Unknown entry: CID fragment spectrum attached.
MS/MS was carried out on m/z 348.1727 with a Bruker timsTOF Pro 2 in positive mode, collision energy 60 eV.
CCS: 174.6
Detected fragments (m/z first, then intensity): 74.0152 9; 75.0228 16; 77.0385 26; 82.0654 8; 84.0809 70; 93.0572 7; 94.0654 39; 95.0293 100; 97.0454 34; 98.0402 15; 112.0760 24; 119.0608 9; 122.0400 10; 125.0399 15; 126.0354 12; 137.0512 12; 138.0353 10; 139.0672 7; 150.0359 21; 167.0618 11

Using [M+H]+, the arithmetic 348.1727 - 1.0073 gives 347.1654 Da for M.
Accurate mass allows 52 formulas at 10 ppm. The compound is C18H22FN3O3 (+2.6 ppm, 9 rings plus double bonds).
Key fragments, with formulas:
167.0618 C8H8FN2O+, loss of C10H15NO2
125.0399 C7H6FO+, loss of C11H17N3O2
112.0760 C6H10NO+, loss of C12H13FN2O2
97.0454 C6H6F+, loss of C12H17N3O3
95.0293 C6H4F+, loss of C12H19N3O3
94.0654 C6H8N+, loss of C12H15FN2O3
84.0809 C5H10N+, loss of C13H13FN2O3; tetrahydropyridinium (piperidine type)
77.0385 C6H5+, loss of C12H18FN3O3; phenyl
75.0228 C6H3+, loss of C12H20FN3O3
Bond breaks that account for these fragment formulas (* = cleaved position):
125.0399 *COc1ccc(F)cc1
97.0454 *c1ccc(F)cc1
95.0293 *c1ccc(F)cc1
84.0809 *C1CCN(*)CC1
Annotation: CC(C)C(=O)N1CCC(c2nc(COc3ccc(F)cc3)no2)CC1, C18H22FN3O3
